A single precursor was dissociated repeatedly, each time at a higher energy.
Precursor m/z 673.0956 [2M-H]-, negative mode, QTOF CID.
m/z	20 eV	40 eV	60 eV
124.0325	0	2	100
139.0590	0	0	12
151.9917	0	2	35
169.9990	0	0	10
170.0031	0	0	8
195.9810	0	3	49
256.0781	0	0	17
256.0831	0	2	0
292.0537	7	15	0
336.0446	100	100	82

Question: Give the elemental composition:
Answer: C16H13ClFNO4
Question: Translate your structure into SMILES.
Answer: COc1ccc(CC(=O)Nc2ccc(C(=O)O)c(Cl)c2)cc1F
